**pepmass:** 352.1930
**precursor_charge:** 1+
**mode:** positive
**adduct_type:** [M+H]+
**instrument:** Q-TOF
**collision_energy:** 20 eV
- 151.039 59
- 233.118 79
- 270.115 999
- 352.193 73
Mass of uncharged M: 351.1846. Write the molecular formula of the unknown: C19H26FNO4. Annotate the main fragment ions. 270.115 C13H17FNO4+; 233.118 C14H17O3+; 151.039 C8H7O3+. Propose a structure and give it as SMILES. COc1ccc(C(=O)N2CCC(F)(CO)C2)c(OC2CCCCC2)c1.
